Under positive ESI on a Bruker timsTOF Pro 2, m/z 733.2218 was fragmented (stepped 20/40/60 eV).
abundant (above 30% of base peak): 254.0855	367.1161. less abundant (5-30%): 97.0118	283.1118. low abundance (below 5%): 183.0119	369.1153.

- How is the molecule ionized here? [2M+H]+
- Anyone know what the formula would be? C17H22N2O3S2
- Main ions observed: 254.0855 C12H16NO3S+, 97.0118 C5H5S+
- Structural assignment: CCN(CC)S(=O)(=O)c1cc(C(=O)NCc2cccs2)ccc1C
